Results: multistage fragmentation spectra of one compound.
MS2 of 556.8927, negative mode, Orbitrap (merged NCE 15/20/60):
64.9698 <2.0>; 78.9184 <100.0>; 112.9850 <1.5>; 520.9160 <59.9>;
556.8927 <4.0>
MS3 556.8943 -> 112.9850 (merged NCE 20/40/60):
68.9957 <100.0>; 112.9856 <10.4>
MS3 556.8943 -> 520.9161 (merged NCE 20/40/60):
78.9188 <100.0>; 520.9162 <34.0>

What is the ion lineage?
C20H16Br2ClN2O3S- -(ClH)-> C20H15Br2N2O3S-
Anyone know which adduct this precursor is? [M+Cl]-. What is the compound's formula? C20H16Br2N2O3S. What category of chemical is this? Anilides. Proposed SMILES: O=C(Nc1ccc(Br)cc1)c1ccc(Br)c(S(=O)(=O)NCc2ccccc2)c1. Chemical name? RS-1.
